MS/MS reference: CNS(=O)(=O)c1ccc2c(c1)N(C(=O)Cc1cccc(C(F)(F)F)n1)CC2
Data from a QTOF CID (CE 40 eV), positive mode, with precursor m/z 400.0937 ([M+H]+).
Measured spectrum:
strong (>30%): 160.0375 [C7H5F3N+]
medium (5-30%): 118.0659 178.0480 188.0326 [C8H5F3NO+] 213.0701
weak (<5%): 140.0309 [C7H4F2N+] 149.1081 201.0643 [C9H8F3N2+] 210.0928
Ion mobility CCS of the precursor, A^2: 191.0
